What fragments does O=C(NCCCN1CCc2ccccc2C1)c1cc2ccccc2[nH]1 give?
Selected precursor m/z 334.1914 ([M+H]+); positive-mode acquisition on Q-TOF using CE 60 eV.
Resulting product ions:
**over 30%** 144.045
**5 to 30%** 89.039 116.050
**up to 5%** 118.066 130.065 146.097
CCS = 183.6
